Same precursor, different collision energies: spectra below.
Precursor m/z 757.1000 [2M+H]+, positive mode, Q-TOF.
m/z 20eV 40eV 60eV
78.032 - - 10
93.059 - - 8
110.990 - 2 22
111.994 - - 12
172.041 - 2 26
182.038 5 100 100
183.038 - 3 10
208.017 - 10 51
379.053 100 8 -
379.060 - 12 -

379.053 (C15H15N4O4S2+) rules the low-energy spectrum, and 182.038 (C7H8N3OS+) rules the high-energy one.
FORMULA	C15H14N4O4S2
SMILES	CS(=O)(=O)c1cccc(NC(=O)NCc2noc(-c3cccs3)n2)c1
